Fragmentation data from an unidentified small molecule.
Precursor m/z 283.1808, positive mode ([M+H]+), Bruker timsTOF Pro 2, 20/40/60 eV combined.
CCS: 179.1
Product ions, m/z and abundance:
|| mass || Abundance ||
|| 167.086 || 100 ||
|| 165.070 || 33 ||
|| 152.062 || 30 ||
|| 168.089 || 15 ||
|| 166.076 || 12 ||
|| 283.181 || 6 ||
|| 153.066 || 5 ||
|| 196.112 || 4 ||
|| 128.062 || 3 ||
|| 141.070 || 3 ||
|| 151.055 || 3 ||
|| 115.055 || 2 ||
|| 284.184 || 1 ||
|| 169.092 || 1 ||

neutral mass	282.1732
precursor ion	C18H23N2O+
fragments	196.112 C14H14N+; 167.086 C13H11+; 165.070 C13H9+; 152.062 C12H8+
formula	C18H22N2O
rdbe	9
groups	amide, secondary amine, benzene ring
smiles	CC(C)NC(=O)CNCc1cccc(-c2ccccc2)c1
